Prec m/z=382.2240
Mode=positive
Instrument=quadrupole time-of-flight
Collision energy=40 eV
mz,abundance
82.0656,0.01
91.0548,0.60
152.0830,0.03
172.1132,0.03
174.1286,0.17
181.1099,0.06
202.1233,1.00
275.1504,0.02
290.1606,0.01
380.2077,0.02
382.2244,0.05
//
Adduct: [M+H]+
Neutral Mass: 381.2165
Precursor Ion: C21H28N5O2+
Fragments: 202.1233 C13H16NO+, 181.1099 C8H13N4O+, 174.1286 C12H16N+, 172.1132 C12H14N+, 152.0830 C7H10N3O+, 91.0548 C7H7+
Diagnostic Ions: 91.0548 = benzyl/tropylium
Formula: C21H27N5O2
Rdbe: 11
Groups: amide, phenol, tertiary amine, aniline nitrogen, benzene ring, piperidine, pyrrolidine
Smiles: C1CN(C(=O)C2CCN(Cc3ccccc3)CC2)CC1c1cc(O)nc(N)n1
